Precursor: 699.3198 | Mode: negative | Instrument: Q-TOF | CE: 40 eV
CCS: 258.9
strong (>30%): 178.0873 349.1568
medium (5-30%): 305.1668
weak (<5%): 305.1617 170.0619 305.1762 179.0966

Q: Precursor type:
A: [2M-H]-
Q: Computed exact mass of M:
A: 350.1630
Q: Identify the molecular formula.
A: C21H22N2O3
Q: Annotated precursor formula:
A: C42H43N4O6-
Q: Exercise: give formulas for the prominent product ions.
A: 349.1568 C21H21N2O3-; 305.1668 C20H21N2O-; 178.0873 C10H12NO2-; 170.0619 C11H8NO-
Q: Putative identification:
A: 2-[2-(4-methyl-1H-indol-3-yl)-N-[(2-methylphenyl)methyl]acetamido]acetic acid
Q: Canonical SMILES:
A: c1cccc(CN(CC(=O)O)C(=O)Cc2c[nH]c3cccc(C)c23)c1C
